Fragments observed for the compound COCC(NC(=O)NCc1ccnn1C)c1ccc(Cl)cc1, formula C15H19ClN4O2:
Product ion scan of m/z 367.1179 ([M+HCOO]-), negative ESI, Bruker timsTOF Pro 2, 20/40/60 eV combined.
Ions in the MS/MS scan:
strong:
321.112; 152.027
medium:
111.000; 289.087; 152.083
weak:
178.006; 136.051; 108.056
CCS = 203.5
